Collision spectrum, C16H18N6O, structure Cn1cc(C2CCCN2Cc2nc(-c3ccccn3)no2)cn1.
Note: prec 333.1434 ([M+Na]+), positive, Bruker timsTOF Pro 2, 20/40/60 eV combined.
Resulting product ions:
big peaks (>30%) | 95.062,135.092,164.118,333.146
mid-size peaks (5-30%) | 77.038,93.058,94.065,96.083,120.005,127.027,133.075,135.087
small peaks (<5%) | 120.066
CCS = 170.8
